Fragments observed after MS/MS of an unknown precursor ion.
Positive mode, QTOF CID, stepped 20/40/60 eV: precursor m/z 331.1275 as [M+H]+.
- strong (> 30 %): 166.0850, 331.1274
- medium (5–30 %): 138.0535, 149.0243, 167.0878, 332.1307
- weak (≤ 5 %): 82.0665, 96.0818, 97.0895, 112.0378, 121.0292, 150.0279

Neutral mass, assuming [M+H]+: 331.1275 - 1.0073 = 330.1202 Da.
Elemental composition C15H17F3N2O3 (+3.3 ppm, RDBE 7), picked from 66 formulas within 10 ppm.
Consistent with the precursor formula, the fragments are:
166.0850 C9H12NO2+, loss of C6H6F3NO
149.0243 C8H5O3+, loss of C7H13F3N2
138.0535 C5H7F3N+, loss of C10H11NO3
Substructures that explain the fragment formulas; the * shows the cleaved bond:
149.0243 *C(=O)c1cccc2c1OCO2
Structure: CN1CC(NC(=O)c2cccc3c2OCO3)CCC1C(F)(F)F (C15H17F3N2O3).
